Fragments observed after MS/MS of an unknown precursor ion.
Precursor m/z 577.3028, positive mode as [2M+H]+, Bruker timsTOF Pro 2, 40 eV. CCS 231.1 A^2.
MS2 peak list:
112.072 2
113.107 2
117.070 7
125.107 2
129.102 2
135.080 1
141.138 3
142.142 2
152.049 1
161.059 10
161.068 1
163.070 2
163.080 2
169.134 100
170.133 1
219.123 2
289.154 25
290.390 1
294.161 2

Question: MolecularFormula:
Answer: C16H20N2O3
Question: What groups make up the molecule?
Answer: amide; lactam; benzene ring; piperazine
Question: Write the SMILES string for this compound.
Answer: CC1C(=O)N(C)CCN1C(=O)c1ccccc1OC1CC1
